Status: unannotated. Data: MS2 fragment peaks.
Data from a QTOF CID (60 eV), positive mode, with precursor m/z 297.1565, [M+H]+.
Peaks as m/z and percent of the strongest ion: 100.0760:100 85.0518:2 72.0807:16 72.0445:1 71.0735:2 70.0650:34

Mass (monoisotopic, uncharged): 296.1485. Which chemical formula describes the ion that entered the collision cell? C13H21N4O4+. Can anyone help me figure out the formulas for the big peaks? 100.0760 C5H10NO+; 72.0807 C4H10N+; 70.0650 C4H8N+. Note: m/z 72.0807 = C4H10N+. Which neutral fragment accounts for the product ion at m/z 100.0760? C8H11N3O3. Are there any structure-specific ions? 100.0760 = methylene-morpholinium. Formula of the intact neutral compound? C13H20N4O4. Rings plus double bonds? 6. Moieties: amide, tertiary amine, morpholine. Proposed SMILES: Cc1noc(COC2CN(C(=O)C3COCCN3C)C2)n1.
